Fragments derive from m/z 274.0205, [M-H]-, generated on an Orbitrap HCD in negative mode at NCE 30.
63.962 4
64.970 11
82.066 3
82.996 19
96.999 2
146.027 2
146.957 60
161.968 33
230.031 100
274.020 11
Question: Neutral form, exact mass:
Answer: 275.0286
Question: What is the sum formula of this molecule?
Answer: C10H13NO4S2
Question: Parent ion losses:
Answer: CO2 (carbon dioxide) to 230.031
Question: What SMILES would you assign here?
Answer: C1CC(C(=O)O)CCN1S(=O)(=O)c1cccs1
